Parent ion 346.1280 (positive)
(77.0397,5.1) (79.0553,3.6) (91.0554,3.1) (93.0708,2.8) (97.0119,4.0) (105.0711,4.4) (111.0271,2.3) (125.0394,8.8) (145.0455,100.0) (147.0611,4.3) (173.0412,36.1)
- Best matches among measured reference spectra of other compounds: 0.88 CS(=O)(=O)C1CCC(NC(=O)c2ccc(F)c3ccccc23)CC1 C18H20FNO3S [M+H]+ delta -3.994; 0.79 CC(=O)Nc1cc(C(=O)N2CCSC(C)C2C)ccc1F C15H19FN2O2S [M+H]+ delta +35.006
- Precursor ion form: [M+H]+
- Possible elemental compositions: C18H19NO6 (-1.5 ppm), C19H20FNO2S (+2.4 ppm), C16H18F3NO4 (+5.6 ppm); 66 CHNOPSFCl formulas within 10 ppm
- Identify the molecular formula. C19H20FNO2S
- What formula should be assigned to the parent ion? C19H21FNO2S+
- RDB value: 10
- 2D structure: C1COC2(CCSC2)CC1NC(=O)c1ccc(F)c2ccccc12
- Which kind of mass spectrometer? Bruker timsTOF Pro 2
- Which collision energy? 60 eV
- CCS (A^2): 182.3
